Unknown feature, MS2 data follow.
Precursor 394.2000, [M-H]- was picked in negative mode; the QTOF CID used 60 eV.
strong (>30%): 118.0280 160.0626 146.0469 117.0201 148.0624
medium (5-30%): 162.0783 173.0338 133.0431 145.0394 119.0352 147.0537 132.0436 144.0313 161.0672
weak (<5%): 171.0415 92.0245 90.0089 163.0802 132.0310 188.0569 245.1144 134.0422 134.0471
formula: C20H25N7O2
groups: amide, methoxy, aniline nitrogen, benzene ring, pyrrolidine, imidazole, pyrimidine
smiles: COc1cccc(N2CCC(CNC(=O)CN(C)c3ncnc4nc[nH]c34)C2)c1
